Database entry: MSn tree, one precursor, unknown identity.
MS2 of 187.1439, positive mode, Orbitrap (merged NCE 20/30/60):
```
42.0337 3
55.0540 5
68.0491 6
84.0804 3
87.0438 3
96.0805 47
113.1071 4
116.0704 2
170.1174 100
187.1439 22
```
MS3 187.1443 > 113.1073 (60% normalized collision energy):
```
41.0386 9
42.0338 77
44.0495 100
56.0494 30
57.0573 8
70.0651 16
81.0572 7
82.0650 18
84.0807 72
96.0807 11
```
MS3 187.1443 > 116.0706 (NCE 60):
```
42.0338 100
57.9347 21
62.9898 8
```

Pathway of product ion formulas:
C9H19N2O2+ -(C3H6O2)-> C6H13N2+
C9H19N2O2+ -(C4H9N)-> C5H10NO2+
Q: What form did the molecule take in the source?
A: [M+H]+
Q: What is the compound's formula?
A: C9H18N2O2
Q: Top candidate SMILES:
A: COC(=O)CCN1CCCC(N)C1
